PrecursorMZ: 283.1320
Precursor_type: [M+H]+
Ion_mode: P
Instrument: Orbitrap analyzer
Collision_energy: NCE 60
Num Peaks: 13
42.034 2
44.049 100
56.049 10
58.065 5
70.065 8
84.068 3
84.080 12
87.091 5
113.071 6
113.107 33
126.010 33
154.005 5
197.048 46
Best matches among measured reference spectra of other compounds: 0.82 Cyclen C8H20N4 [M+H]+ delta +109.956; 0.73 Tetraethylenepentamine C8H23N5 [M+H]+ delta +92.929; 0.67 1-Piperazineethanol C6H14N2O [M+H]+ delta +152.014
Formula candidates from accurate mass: C13H19ClN4O (-0.1 ppm), C8H16F2N6O3 (-1.7 ppm), C18H18O3 (-3.1 ppm), C12H23ClO5 (+4.7 ppm); 13 CHNOPSFCl formulas within 5 ppm
Formula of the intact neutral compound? C13H19ClN4O
Looking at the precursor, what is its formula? C13H20ClN4O+
Connectivity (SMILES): O=C(NCCN1CCNCC1)Nc1ccc(Cl)cc1
